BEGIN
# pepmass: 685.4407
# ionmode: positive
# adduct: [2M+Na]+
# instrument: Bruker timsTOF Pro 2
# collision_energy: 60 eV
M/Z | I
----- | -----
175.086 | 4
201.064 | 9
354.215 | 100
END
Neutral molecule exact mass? 331.2260
Which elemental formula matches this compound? C19H29N3O2
Formula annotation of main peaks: 354.215 C19H29N3NaO2+; 201.064 C9H10N2NaO2+
IHD? 7
Enter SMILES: Cc1ccc(CNC(=O)NC2CCCCC23CCCC3)c(=O)n1C
